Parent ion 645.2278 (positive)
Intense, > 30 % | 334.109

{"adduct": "[2M+Na]+", "formula": "C15H21NO4S", "precursor_ion": "C30H42N2NaO8S2+", "fragments": "334.109 C15H21NNaO4S+", "instrument": "Bruker timsTOF Pro 2", "collision_energy": "20 eV", "ccs": "249.7"}
